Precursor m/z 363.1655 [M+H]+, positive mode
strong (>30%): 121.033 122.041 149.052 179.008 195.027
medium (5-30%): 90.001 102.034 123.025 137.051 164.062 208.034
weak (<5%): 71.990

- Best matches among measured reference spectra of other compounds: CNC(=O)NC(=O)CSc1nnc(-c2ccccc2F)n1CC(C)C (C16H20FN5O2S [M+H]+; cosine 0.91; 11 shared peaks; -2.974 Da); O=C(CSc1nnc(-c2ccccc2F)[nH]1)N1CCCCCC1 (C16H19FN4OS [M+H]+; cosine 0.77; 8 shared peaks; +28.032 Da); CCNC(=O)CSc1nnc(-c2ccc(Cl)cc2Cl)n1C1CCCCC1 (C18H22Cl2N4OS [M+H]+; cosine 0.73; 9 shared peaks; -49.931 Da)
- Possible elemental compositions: C18H23FN4OS (+1.6 ppm), C16H30Cl2F2O2 (-2.4 ppm), C12H25F3N4O3S (-4.8 ppm), C15H29F3O2S2 (+5.8 ppm), C12H28ClFN4O3S (+7.6 ppm); 76 CHNOPSFCl formulas within 10 ppm
- Composition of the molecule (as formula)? C18H23FN4OS
- Report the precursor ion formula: C18H24FN4OS+
- Annotate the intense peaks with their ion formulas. 208.034 C9H7FN3S+, 179.008 C8H4FN2S+, 164.062 C8H7FN3+, 90.001 C2H4NOS+, 71.990 C2H2NS+
- Compute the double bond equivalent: 9
- Compound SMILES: C(=O)(CSc1nnc(-c2ccccc2F)n1C1CCCC1)NC(C)C
- Assigned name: 2-{[4-cyclopentyl-5-(2-fluorophenyl)-4H-1,2,4-triazol-3-yl]sulfanyl}-N-(propan-2-yl)acetamide
- Instrument: Bruker timsTOF Pro 2
- Energy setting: 60 eV
- Collision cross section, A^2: 189.0
